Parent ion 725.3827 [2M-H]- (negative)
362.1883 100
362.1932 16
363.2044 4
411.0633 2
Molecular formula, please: C19H26FN3O3. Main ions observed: 362.1883 C19H25FN3O3-. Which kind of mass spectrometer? Bruker timsTOF Pro 2. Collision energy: 20 eV. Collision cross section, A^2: 260.8.
